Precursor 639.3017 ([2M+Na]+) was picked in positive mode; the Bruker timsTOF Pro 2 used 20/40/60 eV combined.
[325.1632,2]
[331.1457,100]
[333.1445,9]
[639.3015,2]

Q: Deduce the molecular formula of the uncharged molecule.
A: C16H24N2O2S
Q: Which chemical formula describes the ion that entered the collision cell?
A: C32H48N4NaO4S2+
